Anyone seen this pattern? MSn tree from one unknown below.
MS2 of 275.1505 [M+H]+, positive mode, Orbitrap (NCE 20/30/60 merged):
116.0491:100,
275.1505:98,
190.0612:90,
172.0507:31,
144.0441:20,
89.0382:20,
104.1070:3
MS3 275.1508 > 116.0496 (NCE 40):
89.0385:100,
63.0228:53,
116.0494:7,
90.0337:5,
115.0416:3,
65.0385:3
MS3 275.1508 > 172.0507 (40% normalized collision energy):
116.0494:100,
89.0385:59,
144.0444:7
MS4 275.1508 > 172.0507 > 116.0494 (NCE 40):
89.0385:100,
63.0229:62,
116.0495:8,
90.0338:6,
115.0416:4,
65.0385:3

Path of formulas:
C14H19N4O2+ -(C5H13NO)-> C9H6N3O+ -(CN2O)-> C8H6N+
- What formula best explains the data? C14H18N4O2
- Output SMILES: c1(C(=O)NC(CO)C(C)C)cc(-c2ccncc2)n[nH]1
